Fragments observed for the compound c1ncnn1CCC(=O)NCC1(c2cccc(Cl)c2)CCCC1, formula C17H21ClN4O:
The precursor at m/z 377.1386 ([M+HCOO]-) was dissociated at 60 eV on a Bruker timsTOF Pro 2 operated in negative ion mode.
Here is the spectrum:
68.025 100
143.087 3
179.064 8
179.070 5
Ion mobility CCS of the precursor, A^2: 188.8
